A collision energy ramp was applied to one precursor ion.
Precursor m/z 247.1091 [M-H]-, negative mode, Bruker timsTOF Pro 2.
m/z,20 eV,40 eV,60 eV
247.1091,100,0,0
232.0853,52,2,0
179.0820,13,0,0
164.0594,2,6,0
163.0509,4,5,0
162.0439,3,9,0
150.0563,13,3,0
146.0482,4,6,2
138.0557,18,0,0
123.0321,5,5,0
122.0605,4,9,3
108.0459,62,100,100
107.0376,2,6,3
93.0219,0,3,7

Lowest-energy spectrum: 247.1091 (C13H15N2O3-) on top. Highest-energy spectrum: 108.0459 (C6H6NO-) on top.
Assign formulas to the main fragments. 232.0853 C12H12N2O3-, 179.0820 C9H11N2O2-, 150.0563 C8H8NO2-, 138.0557 C7H8NO2-, 108.0459 C6H6NO-
Which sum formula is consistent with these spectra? C13H16N2O3
Best-matching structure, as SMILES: Cc1cc(O)nc(C(=O)N2CC(O)(C3CC3)C2)c1
